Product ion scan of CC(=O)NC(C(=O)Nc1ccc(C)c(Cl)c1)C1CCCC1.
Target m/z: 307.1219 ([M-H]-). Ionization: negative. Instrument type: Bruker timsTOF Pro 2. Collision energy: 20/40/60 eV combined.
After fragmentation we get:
{"ions": {"140.027": 668,"166.087": 129,"265.112": 1000,"307.122": 800}}
CCS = 178.5
